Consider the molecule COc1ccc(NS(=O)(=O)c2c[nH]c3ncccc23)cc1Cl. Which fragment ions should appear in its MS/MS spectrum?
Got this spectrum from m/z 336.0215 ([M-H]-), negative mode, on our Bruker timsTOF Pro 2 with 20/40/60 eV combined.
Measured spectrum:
<5%: 257.0366, 272.0600, 320.9992 | 5-30%: 180.0003, 132.0333, 115.0305 | >30%: 117.0463, 336.0215, 116.0386
CCS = 167.8
